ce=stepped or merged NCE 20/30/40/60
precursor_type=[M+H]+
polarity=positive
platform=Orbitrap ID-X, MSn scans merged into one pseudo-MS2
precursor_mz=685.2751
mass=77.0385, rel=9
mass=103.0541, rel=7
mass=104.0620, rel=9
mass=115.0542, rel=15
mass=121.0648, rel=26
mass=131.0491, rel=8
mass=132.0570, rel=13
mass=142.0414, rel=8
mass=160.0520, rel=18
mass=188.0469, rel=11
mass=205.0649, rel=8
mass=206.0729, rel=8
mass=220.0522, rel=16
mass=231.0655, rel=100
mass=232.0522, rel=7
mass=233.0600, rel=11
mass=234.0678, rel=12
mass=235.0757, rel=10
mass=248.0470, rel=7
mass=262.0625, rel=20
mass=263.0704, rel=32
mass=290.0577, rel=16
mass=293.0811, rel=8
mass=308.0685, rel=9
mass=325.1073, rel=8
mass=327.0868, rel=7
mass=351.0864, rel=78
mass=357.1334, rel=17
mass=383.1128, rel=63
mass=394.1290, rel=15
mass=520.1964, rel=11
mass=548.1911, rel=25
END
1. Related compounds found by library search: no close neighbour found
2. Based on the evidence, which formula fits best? C38H40N2O10
3. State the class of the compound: Lignans, neolignans and related compounds / Aryltetralin lignans
4. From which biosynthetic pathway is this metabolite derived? Shikimates and Phenylpropanoids > Lignans > Arylnaphthalene and aryltetralin lignans
5. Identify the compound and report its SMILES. COc1cc(C2c3c(cc(OC)c(O)c3OC)C=C(C(=O)NCCc3ccc(O)cc3)C2C(=O)NCCc2ccc(O)cc2)cc(OC)c1O
6. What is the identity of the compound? C38H40N2O10
